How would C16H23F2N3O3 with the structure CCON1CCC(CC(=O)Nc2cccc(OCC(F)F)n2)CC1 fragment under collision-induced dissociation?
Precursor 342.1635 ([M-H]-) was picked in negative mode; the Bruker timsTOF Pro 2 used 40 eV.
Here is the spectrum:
intense (>30%):
133.0408 [C7H5N2O-],232.1103
moderate (5-30%):
313.1245 [C14H17F2N3O3-],173.0529 [C7H7F2N2O-],296.1211 [C14H16F2N3O2-],153.0462,273.1131 [C14H15N3O3-],149.0362
